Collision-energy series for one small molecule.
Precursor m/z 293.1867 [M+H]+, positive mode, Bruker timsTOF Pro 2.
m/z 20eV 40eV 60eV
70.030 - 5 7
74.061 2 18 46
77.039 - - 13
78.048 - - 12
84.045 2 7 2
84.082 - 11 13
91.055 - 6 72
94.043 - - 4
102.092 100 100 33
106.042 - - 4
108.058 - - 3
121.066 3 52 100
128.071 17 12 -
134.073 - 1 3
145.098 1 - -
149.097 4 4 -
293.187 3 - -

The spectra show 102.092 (C5H12NO+) as the strongest signal at low energy, with 121.066 (C8H9O+) taking its place at high energy.
Q: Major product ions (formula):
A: 128.071 C6H10NO2+, 121.066 C8H9O+, 102.092 C5H12NO+, 91.055 C7H7+, 84.082 C5H10N+, 78.048 C6H6+, 77.039 C6H5+, 74.061 C3H8NO+
Q: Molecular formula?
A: C16H24N2O3
Q: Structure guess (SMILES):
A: COc1cccc(CC(C)NC(=O)N2CCCOCC2)c1
